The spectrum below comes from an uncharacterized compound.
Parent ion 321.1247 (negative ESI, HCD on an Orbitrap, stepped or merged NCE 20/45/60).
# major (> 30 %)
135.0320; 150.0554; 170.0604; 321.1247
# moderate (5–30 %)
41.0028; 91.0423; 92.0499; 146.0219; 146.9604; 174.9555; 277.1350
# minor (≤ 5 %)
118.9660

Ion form [M-H]-; neutral M computed as 321.1247 + 1.0073 = 322.1320.
Against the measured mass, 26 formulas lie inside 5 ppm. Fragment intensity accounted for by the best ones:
C19H18N2O3 +0.7 ppm, 84%
C9H16F2N8O3 +2.0 ppm, 84%
C16H19FN2O4 -2.8 ppm, 86%
C9H19FN8O2S -5.0 ppm, 86%
Fragment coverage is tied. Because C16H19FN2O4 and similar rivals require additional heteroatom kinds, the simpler C19H18N2O3 is chosen (+0.7 ppm; RDBE 12).
Formulas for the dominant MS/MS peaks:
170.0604 C11H8NO-, loss of C8H9NO2
150.0554 C8H8NO2-, loss of C11H9NO
135.0320 C7H5NO2-, loss of C12H12NO
92.0499 C6H6N-, loss of C13H11NO3
91.0423 C6H5N-, loss of C13H12NO3
41.0028 C2HO-, loss of C17H16N2O2
Matched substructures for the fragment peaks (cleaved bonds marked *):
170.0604 *C(=O)CCc1cccc2[nH]ccc12
150.0554 *Nc1cccc(C(=O)OC)c1
135.0320 *Nc1cccc(C(=O)O*)c1
92.0499 *Nc1cccc(*)c1
Pretty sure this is METHYL 3-[3-(1H-INDOL-4-YL)PROPANAMIDO]BENZOATE, C19H18N2O3, SMILES c12cccc(CCC(=O)Nc3cccc(C(=O)OC)c3)c1cc[nH]2.
